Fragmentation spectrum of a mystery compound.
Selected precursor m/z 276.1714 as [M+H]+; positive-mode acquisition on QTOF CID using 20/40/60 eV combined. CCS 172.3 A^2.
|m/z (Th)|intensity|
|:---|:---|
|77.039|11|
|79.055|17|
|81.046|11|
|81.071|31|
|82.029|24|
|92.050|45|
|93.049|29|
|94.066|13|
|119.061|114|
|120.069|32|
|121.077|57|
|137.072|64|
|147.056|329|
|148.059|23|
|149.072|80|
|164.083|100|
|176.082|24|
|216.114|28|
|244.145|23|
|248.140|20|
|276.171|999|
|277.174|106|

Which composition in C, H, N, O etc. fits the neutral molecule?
C15H21N3O2
Which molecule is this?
2-cyclopropyl-N-{[1-(methoxymethyl)cyclobutyl]methyl}pyrimidine-5-carboxamide
Any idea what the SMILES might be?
C1CCC1(CNC(=O)c1cnc(C2CC2)nc1)COC
